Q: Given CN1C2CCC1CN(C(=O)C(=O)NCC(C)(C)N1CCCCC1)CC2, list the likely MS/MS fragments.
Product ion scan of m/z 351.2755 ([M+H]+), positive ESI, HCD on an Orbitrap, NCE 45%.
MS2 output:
70.0650 152
86.0963 689
98.0963 427
110.0964 138
124.1120 97
167.1179 878
183.1492 52
266.1864 999
